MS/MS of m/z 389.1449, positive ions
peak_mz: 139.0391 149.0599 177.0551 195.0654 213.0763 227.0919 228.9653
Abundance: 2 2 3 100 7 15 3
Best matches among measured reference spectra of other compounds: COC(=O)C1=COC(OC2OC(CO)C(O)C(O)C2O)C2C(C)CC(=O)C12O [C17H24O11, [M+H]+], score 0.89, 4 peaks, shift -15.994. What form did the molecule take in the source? [M+H]+. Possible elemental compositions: C20H25N2O2PS (+0.5 ppm), C13H20F4N4O5 (+1.7 ppm), C17H24O10 (+1.7 ppm), C18H23ClF2N2O3 (+2.8 ppm); 62 CHNOPSFCl formulas within 5 ppm. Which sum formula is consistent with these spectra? C17H24O10. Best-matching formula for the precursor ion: C17H25O10+. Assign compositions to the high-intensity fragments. 227.0919 C11H15O5+; 213.0763 C10H13O5+; 195.0654 C10H11O4+; 177.0551 C10H9O3+. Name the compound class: Prenol lipids / Terpene glycosides. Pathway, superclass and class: Terpenoids; Monoterpenoids; Iridoids monoterpenoids. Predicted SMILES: COC(=O)C1=COC(OC2OC(CO)C(O)C(O)C2O)C2C(C)CC(=O)C12. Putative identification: Verbenalin. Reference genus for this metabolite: Verbena. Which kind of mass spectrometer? Orbitrap ID-X. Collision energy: NCE 20.
